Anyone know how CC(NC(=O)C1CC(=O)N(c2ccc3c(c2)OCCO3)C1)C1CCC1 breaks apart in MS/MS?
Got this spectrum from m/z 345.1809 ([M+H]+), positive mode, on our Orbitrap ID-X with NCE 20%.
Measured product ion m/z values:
BIG PEAKS, above 30% of base peak: 164.071, 345.181. MID-SIZE PEAKS, 5-30%: 100.039, 182.118, 263.103. SMALL PEAKS, below 5%: 83.085.
